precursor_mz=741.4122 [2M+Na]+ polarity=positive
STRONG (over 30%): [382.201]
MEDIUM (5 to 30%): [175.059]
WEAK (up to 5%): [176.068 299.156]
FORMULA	C19H26FN5O
PRECURSOR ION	C38H52F2N10NaO2+
SMILES	CC(NC(=O)NCC1(c2cccc(F)c2)CCCCC1)c1nncn1C
INSTRUMENT	Bruker timsTOF Pro 2
COLLISION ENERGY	60 eV
CCS	266.7
